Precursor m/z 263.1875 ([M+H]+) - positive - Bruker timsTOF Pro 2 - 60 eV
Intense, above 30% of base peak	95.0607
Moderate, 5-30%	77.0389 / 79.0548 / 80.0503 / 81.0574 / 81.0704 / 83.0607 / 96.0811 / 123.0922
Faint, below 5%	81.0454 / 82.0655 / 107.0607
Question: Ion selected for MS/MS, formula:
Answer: C14H23N4O+
Question: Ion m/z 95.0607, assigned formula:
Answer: C5H7N2+
Question: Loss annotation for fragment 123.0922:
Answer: C7H12N2O
Question: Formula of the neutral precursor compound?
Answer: C14H22N4O
Question: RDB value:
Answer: 6
Question: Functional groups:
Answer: urea; pyrazole
Question: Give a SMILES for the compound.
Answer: CC(Cc1cnn(C)c1)NC(=O)NC1CC2CC2C1
Question: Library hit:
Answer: 3-{bicyclo[3.1.0]hexan-3-yl}-1-[1-(1-methyl-1H-pyrazol-4-yl)propan-2-yl]urea
